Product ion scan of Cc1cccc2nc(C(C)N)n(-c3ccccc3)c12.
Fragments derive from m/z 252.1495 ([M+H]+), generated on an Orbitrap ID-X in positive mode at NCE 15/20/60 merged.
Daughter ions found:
tall: 235.123 [C16H15N2+]
medium: 106.065, 207.092 [C14H11N2+], 209.107 [C14H13N2+], 219.092 [C15H11N2+], 220.100 [C15H12N2+], 252.149 [C16H18N3+]
short: 79.054 [C6H7+], 117.057, 167.073, 205.076 [C14H9N2+], 233.108
